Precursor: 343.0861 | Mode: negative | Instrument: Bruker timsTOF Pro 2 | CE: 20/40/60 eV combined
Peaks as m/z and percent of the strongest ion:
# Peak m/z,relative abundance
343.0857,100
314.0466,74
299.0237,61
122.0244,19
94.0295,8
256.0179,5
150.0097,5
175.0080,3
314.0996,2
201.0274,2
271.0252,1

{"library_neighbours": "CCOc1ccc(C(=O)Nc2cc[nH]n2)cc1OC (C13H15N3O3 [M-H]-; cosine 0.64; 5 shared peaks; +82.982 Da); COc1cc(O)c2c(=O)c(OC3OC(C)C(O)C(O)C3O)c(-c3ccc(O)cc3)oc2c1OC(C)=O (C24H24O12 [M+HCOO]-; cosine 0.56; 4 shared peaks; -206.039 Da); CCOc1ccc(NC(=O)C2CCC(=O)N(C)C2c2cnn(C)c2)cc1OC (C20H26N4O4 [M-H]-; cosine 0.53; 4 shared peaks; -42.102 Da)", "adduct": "[M-H]-", "candidate_formulas": "C14H18FN2O5P (-1.0 ppm), C15H18ClFN2O4 (-1.6 ppm), C18H17ClN2O3 (+1.8 ppm); 93 CHNOPSFCl formulas within 10 ppm", "formula": "C18H17ClN2O3", "fragments": "314.0466 C16H11ClN2O3-, 299.0237 C15H8ClN2O3-", "groups": "amide, methoxy, benzene ring, indole, aryl chloride", "smiles": "CCOc1ccc(NC(=O)c2cc3ccc(Cl)cc3[nH]2)cc1OC"}
